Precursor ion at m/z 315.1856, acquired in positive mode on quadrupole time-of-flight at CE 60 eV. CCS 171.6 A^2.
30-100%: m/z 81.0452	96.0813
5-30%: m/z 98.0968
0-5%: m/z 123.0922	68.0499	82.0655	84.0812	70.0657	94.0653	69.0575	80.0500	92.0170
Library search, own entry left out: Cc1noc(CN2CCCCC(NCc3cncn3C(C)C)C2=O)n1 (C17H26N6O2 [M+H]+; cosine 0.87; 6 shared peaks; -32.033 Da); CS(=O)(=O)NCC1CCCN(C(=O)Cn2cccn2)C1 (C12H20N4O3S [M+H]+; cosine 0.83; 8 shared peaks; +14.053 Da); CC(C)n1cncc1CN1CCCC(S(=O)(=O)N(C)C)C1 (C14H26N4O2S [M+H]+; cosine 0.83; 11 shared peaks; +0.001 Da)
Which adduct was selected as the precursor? [M+H]+
Neutral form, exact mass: 314.1776
Determine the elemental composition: C14H26N4O2S
functional_groups: tertiary amine, sulfonamide, piperidine, imidazole
Annotation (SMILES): CC(C)n1ccnc1CN1CCCC(S(=O)(=O)N(C)C)C1
